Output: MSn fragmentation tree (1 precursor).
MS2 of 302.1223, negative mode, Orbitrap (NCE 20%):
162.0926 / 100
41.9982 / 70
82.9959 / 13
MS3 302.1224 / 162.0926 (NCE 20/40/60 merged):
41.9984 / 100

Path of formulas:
C17H20NO2S-, minus C7H8OS gives C10H12NO-
Adduct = [M-H]-
Formula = C17H21NO2S
Smiles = CCC(C(=O)NCCC(O)c1cccs1)c1ccccc1
